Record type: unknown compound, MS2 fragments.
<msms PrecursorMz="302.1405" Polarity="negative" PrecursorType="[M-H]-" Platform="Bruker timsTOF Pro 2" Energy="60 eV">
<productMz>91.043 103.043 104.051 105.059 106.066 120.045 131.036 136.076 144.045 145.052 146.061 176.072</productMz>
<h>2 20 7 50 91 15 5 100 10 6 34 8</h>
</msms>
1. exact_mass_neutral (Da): 303.1471
2. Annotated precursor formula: C17H20NO4-
3. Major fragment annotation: 146.061 C9H8NO-, 136.076 C8H10NO-, 106.066 C7H8N-, 105.059 C7H7N-, 103.043 C7H5N-
4. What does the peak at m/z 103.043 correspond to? C7H5N-
5. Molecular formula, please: C17H21NO4
6. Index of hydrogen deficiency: 8
7. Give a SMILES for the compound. COCc1cc(NC(=O)CC2=CCCCC2)cc(C(=O)O)c1
